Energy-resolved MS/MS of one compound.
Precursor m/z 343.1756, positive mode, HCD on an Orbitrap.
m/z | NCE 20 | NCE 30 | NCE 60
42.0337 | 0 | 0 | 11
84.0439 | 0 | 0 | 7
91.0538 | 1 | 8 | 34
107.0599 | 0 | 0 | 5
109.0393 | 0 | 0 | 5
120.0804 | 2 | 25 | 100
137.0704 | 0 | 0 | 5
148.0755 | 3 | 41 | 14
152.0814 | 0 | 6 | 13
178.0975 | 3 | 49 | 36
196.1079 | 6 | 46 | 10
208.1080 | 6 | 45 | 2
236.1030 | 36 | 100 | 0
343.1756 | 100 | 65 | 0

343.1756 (C18H23N4O3+) dominates at low energy and 120.0804 (C8H10N+) at high energy.
adduct	[M+H]+
fragments	236.1030 C11H14N3O3+, 208.1080 C10H14N3O2+, 196.1079 C9H14N3O2+, 178.0975 C9H12N3O+, 152.0814 C7H10N3O+, 148.0755 C9H10NO+, 120.0804 C8H10N+, 91.0538 C7H7+
formula	C18H22N4O3
class	Benzenoids > Benzene and substituted derivatives > Anilides
smiles	Cc1cc(=O)n(CC(=O)N(C)c2ccccc2)c(N2CCOCC2)n1
name	N-METHYL-2-[4-METHYL-2-(MORPHOLIN-4-YL)-6-OXO-1,6-DIHYDROPYRIMIDIN-1-YL]-N-PHENYLACETAMIDE
